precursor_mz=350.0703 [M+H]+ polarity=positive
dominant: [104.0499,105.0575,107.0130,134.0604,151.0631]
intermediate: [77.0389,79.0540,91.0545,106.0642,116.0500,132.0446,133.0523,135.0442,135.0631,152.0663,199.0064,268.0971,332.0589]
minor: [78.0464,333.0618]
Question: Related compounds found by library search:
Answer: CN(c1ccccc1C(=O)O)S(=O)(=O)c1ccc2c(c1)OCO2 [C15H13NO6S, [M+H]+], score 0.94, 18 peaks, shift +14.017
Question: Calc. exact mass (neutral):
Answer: 349.0620
Question: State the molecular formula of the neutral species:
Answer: C16H15NO6S
Question: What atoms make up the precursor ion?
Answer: C16H16NO6S+
Question: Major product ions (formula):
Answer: 151.0631 C8H9NO2+; 134.0604 C8H8NO+; 107.0130 C6H3O2+; 105.0575 C7H7N+; 104.0499 C7H6N+
Question: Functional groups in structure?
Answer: carboxylic acid, aniline nitrogen, sulfonamide, benzene ring
Question: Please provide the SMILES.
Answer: CN(c1ccccc1C(=O)O)S(=O)(=O)c1cccc2c1OCCO2
Question: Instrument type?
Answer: Bruker timsTOF Pro 2
Question: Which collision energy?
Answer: stepped 20/40/60 eV
Question: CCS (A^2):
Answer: 166.8
